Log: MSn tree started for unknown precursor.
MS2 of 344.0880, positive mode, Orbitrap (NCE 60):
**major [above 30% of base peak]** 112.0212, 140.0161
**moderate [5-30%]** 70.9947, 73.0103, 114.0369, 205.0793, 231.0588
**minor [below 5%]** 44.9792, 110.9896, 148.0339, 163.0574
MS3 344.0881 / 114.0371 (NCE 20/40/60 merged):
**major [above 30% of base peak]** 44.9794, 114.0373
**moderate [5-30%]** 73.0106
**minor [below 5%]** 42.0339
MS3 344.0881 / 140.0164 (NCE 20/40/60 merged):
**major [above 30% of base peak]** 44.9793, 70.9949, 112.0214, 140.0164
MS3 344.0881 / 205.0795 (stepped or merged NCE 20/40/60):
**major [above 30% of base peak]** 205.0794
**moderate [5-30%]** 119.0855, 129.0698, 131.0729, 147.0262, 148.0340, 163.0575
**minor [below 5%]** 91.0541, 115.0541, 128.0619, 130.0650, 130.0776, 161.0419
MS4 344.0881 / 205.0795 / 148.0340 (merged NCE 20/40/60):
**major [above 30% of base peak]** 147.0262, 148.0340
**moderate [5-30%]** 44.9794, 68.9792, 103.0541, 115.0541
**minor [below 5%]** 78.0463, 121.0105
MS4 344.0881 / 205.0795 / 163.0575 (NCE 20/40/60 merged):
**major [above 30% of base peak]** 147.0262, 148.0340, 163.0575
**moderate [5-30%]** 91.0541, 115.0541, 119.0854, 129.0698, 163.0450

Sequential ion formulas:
C17H18N3OS2+, minus C12H10N2OS gives C5H8NS+
C17H18N3OS2+, minus C11H12N2S gives C6H6NOS+
C17H18N3OS2+, minus C6H5NOS gives C11H13N2S+, minus CH2N2 gives C10H11S+
What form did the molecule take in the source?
[M+H]+
What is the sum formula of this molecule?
C17H17N3OS2
Compound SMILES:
Cc1ccc(-c2nc(NC(=O)c3sc(C)nc3C)sc2C)cc1
